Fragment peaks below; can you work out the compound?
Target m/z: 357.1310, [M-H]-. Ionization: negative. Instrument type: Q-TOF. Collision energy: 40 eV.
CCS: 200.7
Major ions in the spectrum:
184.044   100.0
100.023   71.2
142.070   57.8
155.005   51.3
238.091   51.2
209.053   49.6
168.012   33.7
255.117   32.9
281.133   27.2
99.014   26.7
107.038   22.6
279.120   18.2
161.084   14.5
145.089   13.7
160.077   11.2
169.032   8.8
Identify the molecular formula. C16H26N2O3S2
Give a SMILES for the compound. CCS(=O)(=O)c1ccc(NCC(C)(C)N2CCS(=O)CC2)cc1
